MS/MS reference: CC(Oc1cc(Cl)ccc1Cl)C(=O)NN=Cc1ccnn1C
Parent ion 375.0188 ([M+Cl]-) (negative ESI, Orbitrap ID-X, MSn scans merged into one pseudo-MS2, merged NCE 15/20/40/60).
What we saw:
123.067 (2), 124.979 (4), 159.972 (39), 160.956 (100), 177.077 (3), 214.966 (3), 231.992 (16), 267.019 (9), 339.040 (39)
